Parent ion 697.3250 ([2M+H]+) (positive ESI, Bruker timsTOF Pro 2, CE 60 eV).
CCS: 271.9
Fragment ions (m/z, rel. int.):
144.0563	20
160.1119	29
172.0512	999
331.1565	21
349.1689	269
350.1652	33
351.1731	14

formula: C20H20N4O2
precursor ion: C40H41N8O4+
rdbe: 13
smiles: O=C(c1ccc(-c2ncn[nH]2)cc1)N1CCC(CO)(c2ccccc2)C1
name: {3-phenyl-1-[4-(1H-1,2,4-triazol-5-yl)benzoyl]pyrrolidin-3-yl}methanol
